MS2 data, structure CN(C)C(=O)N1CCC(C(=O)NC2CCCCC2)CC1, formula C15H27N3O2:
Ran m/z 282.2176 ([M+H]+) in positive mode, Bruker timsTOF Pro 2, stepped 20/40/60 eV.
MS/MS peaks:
> 30 %: 112.0767 [C6H10NO+], 237.1601 [C13H21N2O2+], 282.2185 [C15H28N3O2+]. 5–30 %: 84.0822 [C5H10N+], 194.1551 [C12H20NO+]. ≤ 5 %: 72.0459 [C3H6NO+], 83.0869 [C6H11+], 94.0661 [C6H8N+], 110.0609 [C6H8NO+], 155.0822 [C7H11N2O2+], 183.1133 [C9H15N2O2+].
Ion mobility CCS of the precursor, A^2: 171.8
